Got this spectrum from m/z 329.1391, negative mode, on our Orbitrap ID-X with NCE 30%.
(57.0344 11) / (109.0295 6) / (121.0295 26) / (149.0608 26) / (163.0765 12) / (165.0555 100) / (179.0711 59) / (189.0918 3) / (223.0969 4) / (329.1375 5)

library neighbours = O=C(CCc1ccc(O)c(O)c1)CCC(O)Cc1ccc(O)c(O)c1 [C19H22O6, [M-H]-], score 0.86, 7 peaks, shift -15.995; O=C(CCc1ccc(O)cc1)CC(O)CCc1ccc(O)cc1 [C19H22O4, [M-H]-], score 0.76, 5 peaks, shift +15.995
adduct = [M-H]-
neutral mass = 330.1467
formula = C19H22O5
fragments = 179.0711 C10H11O3-; 165.0555 C9H9O3-; 149.0608 C9H9O2-
np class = Shikimates and Phenylpropanoids; Diarylheptanoids; Linear diarylheptanoids
smiles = C(=O)(CCc1ccc(O)cc1)CC(O)CCc1ccc(O)c(O)c1
name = (5S)-7-(3,4-dihydroxyphenyl)-5-hydroxy-1-(4-hydroxyphenyl)heptan-3-one
reported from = Curcuma kwangsiensis, Alnus japonica
